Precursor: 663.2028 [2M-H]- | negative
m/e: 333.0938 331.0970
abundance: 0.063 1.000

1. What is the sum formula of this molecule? C16H17ClN4O2
2. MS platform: Bruker timsTOF Pro 2
3. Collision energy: 20 eV
4. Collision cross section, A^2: 278.9
